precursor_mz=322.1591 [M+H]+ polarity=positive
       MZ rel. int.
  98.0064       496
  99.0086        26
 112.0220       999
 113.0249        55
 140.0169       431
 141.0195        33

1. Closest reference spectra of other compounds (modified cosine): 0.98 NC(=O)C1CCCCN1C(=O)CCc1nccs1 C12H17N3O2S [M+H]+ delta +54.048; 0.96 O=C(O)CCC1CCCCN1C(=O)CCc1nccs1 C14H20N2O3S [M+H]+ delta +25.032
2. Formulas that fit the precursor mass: C10H22F3N3O5 (+2.1 ppm), C16H23N3O2S (+2.3 ppm), C15H28ClNO2S (-3.4 ppm), C13H27N3O2S2 (-8.2 ppm), C13H25Cl2N5 (+9.7 ppm); 34 CHNOPSFCl formulas within 10 ppm
3. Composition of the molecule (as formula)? C16H23N3O2S
4. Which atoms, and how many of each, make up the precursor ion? C16H24N3O2S+
5. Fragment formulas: 140.0169 C6H6NOS+, 112.0220 C5H6NS+, 98.0064 C4H4NS+
6. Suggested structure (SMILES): O=C(CCc1nccs1)N1CCC(N2CCCCC2=O)CC1
7. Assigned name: 1'-[3-(1,3-thiazol-2-yl)propanoyl]-[1,4'-bipiperidin]-2-one
8. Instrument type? Bruker timsTOF Pro 2
9. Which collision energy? 60 eV
10. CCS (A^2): 170.7
